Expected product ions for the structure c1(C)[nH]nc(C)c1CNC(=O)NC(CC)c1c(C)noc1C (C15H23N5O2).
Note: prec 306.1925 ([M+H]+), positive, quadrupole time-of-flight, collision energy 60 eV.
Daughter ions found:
68.0510[43](C4H6N+)  77.0401[34]  79.0554[30]  80.0508[104](C5H6N+)  81.0582[79](C5H7N+)  82.0659[57](C5H8N+)  94.0664[54](C6H8N+)  95.0737[22](C6H9N+)  96.0818[91](C6H10N+)  97.0773[273](C5H9N2+)  109.0771[999](C6H9N2+)  152.0825[56](C7H10N3O+)
CCS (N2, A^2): 168.0
